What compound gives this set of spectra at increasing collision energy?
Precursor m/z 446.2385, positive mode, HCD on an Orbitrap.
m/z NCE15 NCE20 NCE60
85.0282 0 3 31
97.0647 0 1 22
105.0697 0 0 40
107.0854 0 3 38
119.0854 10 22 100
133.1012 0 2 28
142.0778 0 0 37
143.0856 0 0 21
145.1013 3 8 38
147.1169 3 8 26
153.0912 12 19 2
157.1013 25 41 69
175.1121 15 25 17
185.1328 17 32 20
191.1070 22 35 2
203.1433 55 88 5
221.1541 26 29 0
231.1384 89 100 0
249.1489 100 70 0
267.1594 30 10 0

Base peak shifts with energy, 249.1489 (C15H21O3+) first, then 119.0854 (C9H11+) at the top of the ramp.
ADDUCT: [M+NH4]+
FRAGMENTS: 267.1594 C15H23O4+, 249.1489 C15H21O3+, 231.1384 C15H19O2+, 221.1541 C14H21O2+, 203.1433 C14H19O+, 191.1070 C12H15O2+, 185.1328 C14H17+, 175.1121 C12H15O+
FORMULA: C21H32O9
SMILES: C=CC1(C)CC(O)C2C(C)C(=O)OC2C1C(C)=COC1OC(CO)C(O)C(O)C1O
